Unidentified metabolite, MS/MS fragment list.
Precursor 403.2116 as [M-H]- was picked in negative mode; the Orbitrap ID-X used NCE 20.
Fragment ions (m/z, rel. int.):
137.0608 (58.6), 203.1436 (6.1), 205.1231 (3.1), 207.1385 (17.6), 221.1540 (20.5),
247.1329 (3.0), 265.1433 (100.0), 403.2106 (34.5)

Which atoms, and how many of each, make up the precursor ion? C23H31O6-. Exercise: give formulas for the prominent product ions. 265.1433 C15H21O4-, 221.1540 C14H21O2-, 137.0608 C8H9O2-. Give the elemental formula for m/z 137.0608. C8H9O2-. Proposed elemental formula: C23H32O6. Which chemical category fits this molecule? Lipids and lipid-like molecules > Fatty Acyls > Fatty acid esters. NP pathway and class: Terpenoids; Sesquiterpenoids. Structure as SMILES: C1(CO)=CC(OC(=O)C=CC=CC=CC)C2C(C)(C)CCCC2(C)C1(O)C(=O)O. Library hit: Ustusoic acid A. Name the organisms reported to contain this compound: Aspergillus ustus.
